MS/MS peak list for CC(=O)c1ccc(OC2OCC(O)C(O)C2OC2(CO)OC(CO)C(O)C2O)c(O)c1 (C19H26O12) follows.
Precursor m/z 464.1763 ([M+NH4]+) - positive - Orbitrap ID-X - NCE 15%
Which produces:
# LOW, <5%
285.098
# MID, 5-30%
315.108
# HIGH, >30%
153.055
